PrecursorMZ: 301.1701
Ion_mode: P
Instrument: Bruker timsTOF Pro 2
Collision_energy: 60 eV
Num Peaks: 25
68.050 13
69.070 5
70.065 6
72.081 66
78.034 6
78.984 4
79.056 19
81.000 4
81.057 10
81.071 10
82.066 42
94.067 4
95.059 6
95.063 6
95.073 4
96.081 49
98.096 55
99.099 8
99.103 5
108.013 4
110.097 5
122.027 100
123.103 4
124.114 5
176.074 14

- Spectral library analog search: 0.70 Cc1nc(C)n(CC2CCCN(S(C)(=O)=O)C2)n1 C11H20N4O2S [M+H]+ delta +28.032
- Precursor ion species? [M+H]+
- Elemental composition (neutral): C13H24N4O2S
- MS2 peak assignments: 122.027 C3H8NO2S+, 98.096 C6H12N+, 72.081 C4H10N+
- Molecular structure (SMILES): CN(CCn1cccn1)CC1CCCN(S(C)(=O)=O)C1
